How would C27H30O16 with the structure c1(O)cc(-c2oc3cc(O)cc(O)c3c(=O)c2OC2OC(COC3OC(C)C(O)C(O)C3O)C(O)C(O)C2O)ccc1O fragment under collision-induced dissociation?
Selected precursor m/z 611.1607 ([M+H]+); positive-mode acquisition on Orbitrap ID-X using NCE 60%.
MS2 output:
# Ion m/z;RA %;ion
303.0502;100.0;C15H11O7+
285.0400;3.2;C15H9O6+
257.0443;6.6;C14H9O5+
247.0600;2.1;
229.0497;8.2;
165.0181;5.0;C8H5O4+
153.0178;5.4;C7H5O4+
137.0231;5.1;C7H5O3+
85.0280;16.9;C4H5O2+
71.0488;15.4;C4H7O+
61.0280;3.5;C2H5O2+
57.0332;3.7;C3H5O+
